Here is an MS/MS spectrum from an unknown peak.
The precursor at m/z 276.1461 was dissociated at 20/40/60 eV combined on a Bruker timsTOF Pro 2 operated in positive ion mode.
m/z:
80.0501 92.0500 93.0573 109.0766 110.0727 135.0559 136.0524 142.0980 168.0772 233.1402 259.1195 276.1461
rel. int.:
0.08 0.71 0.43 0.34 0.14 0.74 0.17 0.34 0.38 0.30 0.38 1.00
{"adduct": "[M+H]+", "neutral_mass": "275.1382", "precursor_ion": "C13H18N5O2+", "formula": "C13H17N5O2", "rdbe": "8", "groups": "methoxy; urea; pyridine; pyrazole", "smiles": "COCCn1ccc(NC(=O)NCc2cccnc2)n1"}
